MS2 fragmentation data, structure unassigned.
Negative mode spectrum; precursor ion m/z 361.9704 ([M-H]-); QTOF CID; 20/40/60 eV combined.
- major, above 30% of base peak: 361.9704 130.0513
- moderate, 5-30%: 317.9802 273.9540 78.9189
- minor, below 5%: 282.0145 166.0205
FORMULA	C12H14BrNO5S
SMILES	O=C(O)C1CN(S(=O)(=O)Cc2ccccc2Br)CCO1
